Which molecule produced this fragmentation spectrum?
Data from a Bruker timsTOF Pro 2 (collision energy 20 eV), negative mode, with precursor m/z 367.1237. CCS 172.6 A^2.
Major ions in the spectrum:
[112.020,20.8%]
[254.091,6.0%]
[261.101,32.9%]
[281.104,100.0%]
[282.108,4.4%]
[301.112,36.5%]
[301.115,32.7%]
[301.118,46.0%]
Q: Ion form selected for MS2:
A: [M+HCOO]-
Q: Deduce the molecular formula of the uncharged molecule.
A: C12H17F3N4O3
Q: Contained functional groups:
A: amide; lactam; tertiary amine; piperazine; pyrrolidine; trifluoromethyl
Q: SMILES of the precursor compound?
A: NC(=O)C1CN(CC(=O)N2CCNC(=O)C2)CC1C(F)(F)F
